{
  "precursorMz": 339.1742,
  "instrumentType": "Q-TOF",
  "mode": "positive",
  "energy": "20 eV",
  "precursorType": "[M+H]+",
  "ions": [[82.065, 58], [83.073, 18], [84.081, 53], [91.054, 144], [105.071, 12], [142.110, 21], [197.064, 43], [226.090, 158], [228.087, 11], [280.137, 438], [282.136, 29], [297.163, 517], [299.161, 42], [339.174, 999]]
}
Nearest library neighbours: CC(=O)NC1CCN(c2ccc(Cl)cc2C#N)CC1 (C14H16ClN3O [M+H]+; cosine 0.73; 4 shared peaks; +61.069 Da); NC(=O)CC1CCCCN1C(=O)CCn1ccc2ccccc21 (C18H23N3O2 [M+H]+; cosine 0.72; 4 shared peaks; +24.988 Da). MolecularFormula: C17H26N2O3S. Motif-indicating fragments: 84.081 = tetrahydropyridinium (piperidine type). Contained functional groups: amide; sulfonamide; benzene ring; piperidine. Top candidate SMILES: c1cccc(S(=O)(=O)N2CCC(NC(C)=O)CC2)c1C(C)(C)C. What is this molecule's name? N-[1-(2-tert-butylbenzenesulfonyl)piperidin-4-yl]acetamide.
